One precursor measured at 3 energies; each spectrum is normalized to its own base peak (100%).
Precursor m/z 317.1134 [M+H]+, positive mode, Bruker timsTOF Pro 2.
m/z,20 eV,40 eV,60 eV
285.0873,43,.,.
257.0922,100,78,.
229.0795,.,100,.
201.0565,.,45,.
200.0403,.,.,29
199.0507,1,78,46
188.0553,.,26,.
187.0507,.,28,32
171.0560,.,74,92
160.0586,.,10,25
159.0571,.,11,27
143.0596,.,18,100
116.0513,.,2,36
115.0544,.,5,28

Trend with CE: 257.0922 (C14H13N2O3+) dominant early, 143.0596 (C9H7N2+) dominant late.
- Suggest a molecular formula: C16H16N2O5
- Structure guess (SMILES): COC(=O)Cn1nc(-c2ccc3c(c2)OCCCO3)ccc1=O
